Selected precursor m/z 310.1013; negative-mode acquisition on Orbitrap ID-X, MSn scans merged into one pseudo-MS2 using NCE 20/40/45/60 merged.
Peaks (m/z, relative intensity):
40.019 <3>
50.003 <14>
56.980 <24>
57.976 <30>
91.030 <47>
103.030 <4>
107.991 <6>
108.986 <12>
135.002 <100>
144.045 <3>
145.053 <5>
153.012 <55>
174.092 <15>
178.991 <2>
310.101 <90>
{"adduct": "[M-H]-", "formula": "C17H17N3OS", "smiles": "CCC(C)c1ccccc1NC(=O)c1ccc2nsnc2c1"}
